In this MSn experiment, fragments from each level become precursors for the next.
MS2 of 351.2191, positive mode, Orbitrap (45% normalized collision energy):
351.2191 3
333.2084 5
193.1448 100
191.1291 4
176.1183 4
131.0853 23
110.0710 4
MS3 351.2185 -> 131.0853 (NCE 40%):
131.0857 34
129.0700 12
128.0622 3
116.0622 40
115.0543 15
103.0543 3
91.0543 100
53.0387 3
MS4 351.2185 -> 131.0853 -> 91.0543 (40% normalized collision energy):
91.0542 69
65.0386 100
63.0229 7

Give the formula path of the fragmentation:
C21H27N4O+ -(C11H16N4O)-> C10H11+ -(C3H4)-> C7H7+
ADDUCT: [M+H]+
FORMULA: C21H26N4O
SMILES: O=C(Cc1ccc2c(c1)CCC2)N1CCC(c2nnc3n2CCC3)CC1
